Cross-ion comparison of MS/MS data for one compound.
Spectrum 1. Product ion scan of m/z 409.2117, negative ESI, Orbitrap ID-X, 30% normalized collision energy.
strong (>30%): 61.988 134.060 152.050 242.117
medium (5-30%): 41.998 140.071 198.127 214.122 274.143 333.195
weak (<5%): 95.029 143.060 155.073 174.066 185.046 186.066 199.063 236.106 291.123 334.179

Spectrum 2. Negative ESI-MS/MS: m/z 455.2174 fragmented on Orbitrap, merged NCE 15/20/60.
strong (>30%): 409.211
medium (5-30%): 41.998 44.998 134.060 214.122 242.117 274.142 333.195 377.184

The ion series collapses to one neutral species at 410.2190 from 409.2117 as [M-H]-; 410.2192 from 455.2174 as [M+HCOO]-.
1. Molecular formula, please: C24H30N2O4
2. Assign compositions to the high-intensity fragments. from the [M+HCOO]- precursor, 409.211 C24H29N2O4-, 242.117 C15H16NO2-, 134.060 C8H8NO-, 44.998 CHO2-, 41.998 CNO-
3. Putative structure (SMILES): COC(=O)C(CC(C)C)NC(=O)C(Cc1ccccc1)NC(=O)c1ccc(C)cc1
